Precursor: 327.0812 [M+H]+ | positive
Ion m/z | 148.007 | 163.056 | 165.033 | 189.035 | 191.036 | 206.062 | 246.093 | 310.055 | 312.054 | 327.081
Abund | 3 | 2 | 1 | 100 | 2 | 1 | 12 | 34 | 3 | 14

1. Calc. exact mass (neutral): 326.0737
2. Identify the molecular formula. C14H15FN2O4S
3. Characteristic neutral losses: H3N (ammonia) to 310.055
4. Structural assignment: NS(=O)(=O)CCCNC(=O)c1ccc(-c2ccccc2F)o1
5. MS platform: Bruker timsTOF Pro 2
6. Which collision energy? 20 eV
7. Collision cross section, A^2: 173.1
